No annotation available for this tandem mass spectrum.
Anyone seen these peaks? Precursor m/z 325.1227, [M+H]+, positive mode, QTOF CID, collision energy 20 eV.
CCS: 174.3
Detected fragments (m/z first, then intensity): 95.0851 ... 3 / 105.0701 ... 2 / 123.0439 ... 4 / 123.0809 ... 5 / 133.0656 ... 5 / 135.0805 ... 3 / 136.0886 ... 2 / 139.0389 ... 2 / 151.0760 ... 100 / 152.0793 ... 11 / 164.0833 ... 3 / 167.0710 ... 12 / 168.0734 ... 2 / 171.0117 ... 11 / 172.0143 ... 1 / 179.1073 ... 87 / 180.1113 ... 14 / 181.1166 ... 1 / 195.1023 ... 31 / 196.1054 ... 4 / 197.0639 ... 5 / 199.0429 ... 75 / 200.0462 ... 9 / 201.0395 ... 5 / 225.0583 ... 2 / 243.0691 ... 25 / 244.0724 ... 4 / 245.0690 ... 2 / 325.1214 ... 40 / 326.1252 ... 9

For [M+H]+ the neutral molecule weighs 325.1227 - 1.0073 = 324.1154.
61 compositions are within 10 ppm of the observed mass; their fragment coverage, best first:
C12H21FN2O5S -0.3 ppm, 97%
C9H21N6O3PS +6.4 ppm, 96%
C15H20N2O4S +3.2 ppm, 95%
C13H17FN6OS -4.4 ppm, 92%
C10H21ClN6O2S +5.9 ppm, 90%
Candidate C15H20N2O4S preferred (+3.2 ppm, RDBE 7); candidates such as C12H21FN2O5S achieve the same coverage only with more heteroatom kinds.
Explained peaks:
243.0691 C11H15O4S+, loss of C4H6N2
199.0429 C9H11O3S+, loss of C6H10N2O
197.0639 C10H13O2S+, loss of C5H8N2O2
179.1073 C11H15O2+, loss of C4H6N2O2S
151.0760 C9H11O2+, loss of C6H10N2O2S
135.0805 C9H11O+, loss of C6H10N2O3S
133.0656 C9H9O+, loss of C6H12N2O3S
123.0809 C8H11O+, loss of C7H10N2O3S
Structural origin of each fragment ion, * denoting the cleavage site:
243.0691 *S(=O)(=O)c1cc(OCC)c(C)cc1OCC
179.1073 *c1cc(OCC)c(C)cc1OCC
We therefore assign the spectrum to CCOc1cc(S(=O)(=O)n2ccnc2C)c(OCC)cc1C, a compound of formula C15H20N2O4S.
